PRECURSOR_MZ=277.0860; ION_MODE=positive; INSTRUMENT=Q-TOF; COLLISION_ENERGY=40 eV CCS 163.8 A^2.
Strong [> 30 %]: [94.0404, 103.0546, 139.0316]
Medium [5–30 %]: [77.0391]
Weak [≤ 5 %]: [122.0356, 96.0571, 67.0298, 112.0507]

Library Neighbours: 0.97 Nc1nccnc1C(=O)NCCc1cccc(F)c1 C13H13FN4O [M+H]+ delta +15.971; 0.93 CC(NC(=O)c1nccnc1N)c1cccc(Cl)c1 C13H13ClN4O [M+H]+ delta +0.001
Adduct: [M+H]+
Neutral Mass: 276.0778
Formula: C13H13ClN4O
Groups: amide; benzene ring; aryl chloride
Smiles: Nc1nccnc1C(=O)NCCc1ccc(Cl)cc1
